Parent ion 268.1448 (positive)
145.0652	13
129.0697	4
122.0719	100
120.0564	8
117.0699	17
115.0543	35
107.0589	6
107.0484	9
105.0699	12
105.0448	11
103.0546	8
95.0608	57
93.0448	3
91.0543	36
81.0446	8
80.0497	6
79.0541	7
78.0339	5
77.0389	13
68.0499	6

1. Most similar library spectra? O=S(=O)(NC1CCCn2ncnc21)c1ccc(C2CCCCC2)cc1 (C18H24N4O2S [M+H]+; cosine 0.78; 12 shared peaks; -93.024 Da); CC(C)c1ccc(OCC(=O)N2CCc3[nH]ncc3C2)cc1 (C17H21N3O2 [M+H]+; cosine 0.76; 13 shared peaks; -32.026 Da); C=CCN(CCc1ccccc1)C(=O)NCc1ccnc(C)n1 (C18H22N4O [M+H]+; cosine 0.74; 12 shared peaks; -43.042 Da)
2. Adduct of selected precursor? [M+H-NH3]+
3. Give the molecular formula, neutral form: C16H20N4O
4. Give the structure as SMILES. [nH]1ncc2c1CCN(C(=O)CCc1cccc(CN)c1)C2
5. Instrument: Bruker timsTOF Pro 2
6. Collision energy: 60 eV
7. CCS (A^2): 154.7
